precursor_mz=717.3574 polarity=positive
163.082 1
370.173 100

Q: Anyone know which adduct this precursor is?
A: [2M+Na]+
Q: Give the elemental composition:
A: C18H25N3O4
Q: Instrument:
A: Bruker timsTOF Pro 2
Q: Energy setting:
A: 40 eV
Q: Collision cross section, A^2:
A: 255.8
